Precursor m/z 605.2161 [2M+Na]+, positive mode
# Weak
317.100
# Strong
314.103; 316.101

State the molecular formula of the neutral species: C15H18ClN3O. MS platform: Bruker timsTOF Pro 2. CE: 20 eV. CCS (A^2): 248.7.
